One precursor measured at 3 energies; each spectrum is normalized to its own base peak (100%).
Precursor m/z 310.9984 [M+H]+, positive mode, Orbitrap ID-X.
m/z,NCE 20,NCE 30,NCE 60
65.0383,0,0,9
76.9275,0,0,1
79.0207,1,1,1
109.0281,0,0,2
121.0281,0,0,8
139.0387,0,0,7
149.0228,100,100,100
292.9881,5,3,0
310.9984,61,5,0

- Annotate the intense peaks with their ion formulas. 149.0228 C8H5O3+
- From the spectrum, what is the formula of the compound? C13H8Cl2N2O3
- Output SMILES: O=C(Nc1ncc(Cl)cc1Cl)c1ccc2c(c1)OCO2
